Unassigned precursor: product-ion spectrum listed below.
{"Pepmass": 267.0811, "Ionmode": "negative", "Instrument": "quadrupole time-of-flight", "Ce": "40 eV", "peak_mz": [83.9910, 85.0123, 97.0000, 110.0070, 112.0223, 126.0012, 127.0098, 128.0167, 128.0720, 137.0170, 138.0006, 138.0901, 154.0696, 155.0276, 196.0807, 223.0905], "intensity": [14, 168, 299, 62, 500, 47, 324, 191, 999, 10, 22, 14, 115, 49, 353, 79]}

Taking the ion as [M-H]-, the neutral mass is 267.0811 + 1.0073 = 268.0884 Da.
A 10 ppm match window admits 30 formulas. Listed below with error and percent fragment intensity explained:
C12H16N2O3S +0.8 ppm, 100%
C9H17FN2O4S -3.5 ppm, 99%
C7H11F3N6O2 -4.4 ppm, 85%
C9H14F2N2O5 +4.8 ppm, 85%
The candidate C12H16N2O3S wins on explained fragment intensity; error +0.8 ppm, RDBE 6.
Assigned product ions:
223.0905 C11H15N2OS-, loss of carbon dioxide (CO2)
196.0807 C10H14NOS-, loss of C2HNO2
155.0276 C6H7N2OS-, loss of C6H8O2
128.0720 C6H10NO2-, loss of C6H5NOS
112.0223 C5H6NS-, loss of C7H9NO3
110.0070 C5H4NS-, loss of C7H11NO3
97.0000 C4H3NS-, loss of C8H12NO3
Candidate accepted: C1CCC(C(=O)O)CN1C(=O)CCc1cscn1, C12H16N2O3S.
Heads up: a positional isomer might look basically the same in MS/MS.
